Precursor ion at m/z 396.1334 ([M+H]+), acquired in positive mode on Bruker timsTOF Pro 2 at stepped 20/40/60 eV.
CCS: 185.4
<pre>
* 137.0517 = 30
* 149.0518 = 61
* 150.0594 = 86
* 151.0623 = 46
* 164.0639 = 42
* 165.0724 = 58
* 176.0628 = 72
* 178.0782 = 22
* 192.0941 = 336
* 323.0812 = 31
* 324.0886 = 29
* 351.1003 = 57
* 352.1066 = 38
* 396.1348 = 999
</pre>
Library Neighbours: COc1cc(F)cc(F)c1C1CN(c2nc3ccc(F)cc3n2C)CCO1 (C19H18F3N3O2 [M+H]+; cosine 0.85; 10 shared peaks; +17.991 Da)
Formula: C19H17F4N3O2
Smiles: Cn1c(N2CCOC(c3cccc(OC(F)(F)F)c3)C2)nc2ccc(F)cc21
Name: 6-fluoro-1-methyl-2-{2-[3-(trifluoromethoxy)phenyl]morpholin-4-yl}-1H-1,3-benzodiazole
